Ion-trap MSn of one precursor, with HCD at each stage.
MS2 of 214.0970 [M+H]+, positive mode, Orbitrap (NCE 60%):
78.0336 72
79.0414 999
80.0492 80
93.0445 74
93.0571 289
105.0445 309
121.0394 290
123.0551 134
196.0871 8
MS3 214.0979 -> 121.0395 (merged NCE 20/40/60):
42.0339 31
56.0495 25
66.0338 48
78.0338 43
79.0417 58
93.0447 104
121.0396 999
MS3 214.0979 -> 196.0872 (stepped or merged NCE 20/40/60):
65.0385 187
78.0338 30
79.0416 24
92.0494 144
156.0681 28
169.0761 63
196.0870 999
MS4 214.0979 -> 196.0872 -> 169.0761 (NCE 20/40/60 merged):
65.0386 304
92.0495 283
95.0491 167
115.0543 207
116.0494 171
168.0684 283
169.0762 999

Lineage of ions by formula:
C12H12N3O+ -(C6H7N)-> C6H5N2O+
C12H12N3O+ -(H2O)-> C12H10N3+ -(CHN)-> C11H9N2+
Q: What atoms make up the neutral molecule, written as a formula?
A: C12H11N3O
Q: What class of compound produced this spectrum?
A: Organoheterocyclic compounds > Pyridines and derivatives > Pyridinecarboxylic acids and derivatives
Q: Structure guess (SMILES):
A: O=C(NNc1ccccc1)c1ccncc1
